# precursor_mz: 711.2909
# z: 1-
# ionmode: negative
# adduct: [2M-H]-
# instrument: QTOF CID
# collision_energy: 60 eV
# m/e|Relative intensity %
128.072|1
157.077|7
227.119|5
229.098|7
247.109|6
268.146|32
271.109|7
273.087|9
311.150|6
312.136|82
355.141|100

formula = C18H20N4O4
fragments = 355.141 C18H19N4O4-; 273.087 C14H13N2O4-; 247.109 C13H15N2O3-; 229.098 C13H13N2O2-; 157.077 C10H9N2-
smiles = Cc1cc(C(=O)Nc2ccc(C(=O)N3CCC(C(=O)O)CC3)cc2)n[nH]1
